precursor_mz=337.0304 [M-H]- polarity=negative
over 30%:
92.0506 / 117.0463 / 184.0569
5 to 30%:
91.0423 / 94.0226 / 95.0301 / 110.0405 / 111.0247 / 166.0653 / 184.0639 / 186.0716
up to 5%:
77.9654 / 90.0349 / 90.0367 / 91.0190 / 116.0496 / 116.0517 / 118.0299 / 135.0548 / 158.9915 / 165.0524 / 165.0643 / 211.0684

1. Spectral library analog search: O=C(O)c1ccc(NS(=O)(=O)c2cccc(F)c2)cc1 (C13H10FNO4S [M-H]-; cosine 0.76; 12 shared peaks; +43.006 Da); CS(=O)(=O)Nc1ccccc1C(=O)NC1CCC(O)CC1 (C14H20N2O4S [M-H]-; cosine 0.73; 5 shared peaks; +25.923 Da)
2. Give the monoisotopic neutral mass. 338.0373
3. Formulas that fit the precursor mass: C14H11FN2O5S (+1.2 ppm), C8H17Cl2FN4O3S (-1.7 ppm), C11H15O10P (-7.7 ppm); 124 CHNOPSFCl formulas within 10 ppm
4. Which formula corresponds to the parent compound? C14H11FN2O5S
5. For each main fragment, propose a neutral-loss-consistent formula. 117.0463 C7H5N2-; 111.0247 C6H4FO-; 95.0301 C6H4F-; 94.0226 C6H3F-; 92.0506 C6H6N-; 91.0423 C6H5N-; 91.0190 C6H3O-; 90.0349 C6H4N-
6. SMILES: NC(=O)c1ccccc1NS(=O)(=O)c1ccc(C(=O)O)c(F)c1
7. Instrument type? Bruker timsTOF Pro 2
8. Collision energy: 60 eV
9. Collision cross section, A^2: 168.6
